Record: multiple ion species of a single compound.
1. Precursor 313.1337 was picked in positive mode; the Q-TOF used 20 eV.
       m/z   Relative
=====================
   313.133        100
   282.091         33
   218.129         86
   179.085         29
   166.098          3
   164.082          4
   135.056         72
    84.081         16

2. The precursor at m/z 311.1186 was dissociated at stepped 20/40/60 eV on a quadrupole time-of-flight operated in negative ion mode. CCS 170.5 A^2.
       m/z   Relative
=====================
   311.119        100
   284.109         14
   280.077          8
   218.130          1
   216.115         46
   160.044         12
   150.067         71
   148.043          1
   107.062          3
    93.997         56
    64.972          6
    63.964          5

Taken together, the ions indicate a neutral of 312.1264 from 313.1337 as [M+H]+; 312.1259 from 311.1186 as [M-H]-.
MolecularFormula: C13H20N4O3S. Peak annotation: from the [M+H]+ precursor, 282.091 C12H16N3O3S+, 218.129 C12H16N3O+, 179.085 C6H15N2O2S+, 135.056 C7H7N2O+, 84.081 C5H10N+. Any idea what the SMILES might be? c12[nH]nc(C(=O)N3CCCC(S(=O)(=O)NC)C3)c1CCC2. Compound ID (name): 1-{1H,4H,5H,6H-cyclopenta[c]pyrazole-3-carbonyl}-N-methylpiperidine-3-sulfonamide.
